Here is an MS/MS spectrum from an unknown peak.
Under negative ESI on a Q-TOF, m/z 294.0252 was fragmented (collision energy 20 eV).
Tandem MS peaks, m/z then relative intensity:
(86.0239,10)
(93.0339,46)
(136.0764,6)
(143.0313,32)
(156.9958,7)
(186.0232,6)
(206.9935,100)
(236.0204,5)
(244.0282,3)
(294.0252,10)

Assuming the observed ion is [M-H]-, M is 294.0252 + 1.0073 = 295.0325 Da.
Formula: C10H11F2NO5S, -0.4 ppm, RDBE 5 (one of 53 candidates at 10 ppm).
Candidate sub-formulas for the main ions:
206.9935 C7H5F2O3S-, loss of C3H5NO2
186.0232 C7H8NO3S-, loss of C3H2F2O2
143.0313 C7H5F2O-, loss of C3H5NO4S
93.0339 C6H5O-, loss of C4H5F2NO4S
86.0239 C3H4NO2-, loss of C7H6F2O3S
Each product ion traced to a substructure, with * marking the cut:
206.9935 *S(=O)(=O)c1ccccc1OC(F)F
186.0232 *Oc1ccccc1S(=O)(=O)N(*)C
143.0313 *c1ccccc1OC(F)F
93.0339 *Oc1ccccc1*
The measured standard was 2-[N-methyl-2-(difluoromethoxy)benzenesulfonamido]acetic acid (C10H11F2NO5S), SMILES S(=O)(=O)(c1ccccc1OC(F)F)N(C)CC(=O)O.
